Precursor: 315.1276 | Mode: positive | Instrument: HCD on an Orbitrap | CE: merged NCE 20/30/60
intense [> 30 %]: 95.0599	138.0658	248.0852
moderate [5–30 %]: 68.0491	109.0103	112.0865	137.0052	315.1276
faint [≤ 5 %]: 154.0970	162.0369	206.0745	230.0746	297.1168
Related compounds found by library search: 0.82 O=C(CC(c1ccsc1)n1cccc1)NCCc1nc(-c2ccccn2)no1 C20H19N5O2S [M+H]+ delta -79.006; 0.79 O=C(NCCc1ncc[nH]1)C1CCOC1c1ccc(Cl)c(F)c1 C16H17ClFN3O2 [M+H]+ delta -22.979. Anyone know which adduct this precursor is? [M+H]+. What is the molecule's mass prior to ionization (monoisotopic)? 314.1201. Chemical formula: C16H18N4OS. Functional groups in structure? amide, thiophene, imidazole. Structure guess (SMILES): O=C(CC(c1ccsc1)n1cccc1)NCCc1cnc[nH]1.
